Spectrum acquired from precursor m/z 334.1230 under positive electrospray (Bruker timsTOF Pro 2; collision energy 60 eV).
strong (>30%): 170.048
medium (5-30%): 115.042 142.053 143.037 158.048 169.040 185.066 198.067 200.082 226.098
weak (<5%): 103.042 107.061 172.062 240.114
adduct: [M+H]+
candidate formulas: C14H24NO4PS (-1.9 ppm), C15H24ClNO3S (-2.5 ppm), C16H19N3O3S (+3.0 ppm); 68 CHNOPSFCl formulas within 10 ppm
formula: C16H19N3O3S
smiles: C(C)(CS(=O)(=O)CC)N(C)c1ncnc2c1oc1ccccc12
